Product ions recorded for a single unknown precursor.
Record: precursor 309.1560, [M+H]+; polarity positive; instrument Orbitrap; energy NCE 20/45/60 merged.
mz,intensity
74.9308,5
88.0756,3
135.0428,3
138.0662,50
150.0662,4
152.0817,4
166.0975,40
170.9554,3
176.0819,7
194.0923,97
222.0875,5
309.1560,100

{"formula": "C14H20N4O4", "smiles": "n1cc(OC)cnc1N1CCOC(C(=O)N2CCOCC2)C1"}
